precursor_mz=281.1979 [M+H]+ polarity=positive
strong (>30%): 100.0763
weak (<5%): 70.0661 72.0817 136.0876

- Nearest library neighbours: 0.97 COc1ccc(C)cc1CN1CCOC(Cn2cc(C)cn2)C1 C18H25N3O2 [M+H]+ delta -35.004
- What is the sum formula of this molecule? C14H24N4O2
- The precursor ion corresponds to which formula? C14H25N4O2+
- Any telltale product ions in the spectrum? 100.0763 = methylene-morpholinium
- Translate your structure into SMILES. COCCC1COCCN1Cc1nnc(C2CC2)n1C
- MS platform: Bruker timsTOF Pro 2
- Which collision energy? 40 eV
- Collision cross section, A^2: 166.4
